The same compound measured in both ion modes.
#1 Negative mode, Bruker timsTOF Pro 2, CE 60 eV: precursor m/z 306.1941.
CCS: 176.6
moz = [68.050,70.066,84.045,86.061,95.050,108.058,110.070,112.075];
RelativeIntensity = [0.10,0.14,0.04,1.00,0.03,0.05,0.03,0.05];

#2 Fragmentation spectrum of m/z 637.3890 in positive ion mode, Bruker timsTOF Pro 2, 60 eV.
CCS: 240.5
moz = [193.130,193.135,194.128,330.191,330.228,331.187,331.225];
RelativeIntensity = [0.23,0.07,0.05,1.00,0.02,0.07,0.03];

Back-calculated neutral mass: 307.2014 from 306.1941 as [M-H]-, 307.1999 from 637.3890 as [2M+Na]+.
FORMULA: C15H25N5O2
FRAGMENTS: from the [2M+Na]+ precursor, 330.191 C15H25N5NaO2+, 194.128 C10H16N3O+, 193.130 C9H18N2NaO+
SMILES: CCCC(=O)N1CCCN(C(=O)Nc2cc(C)nn2C)CC1
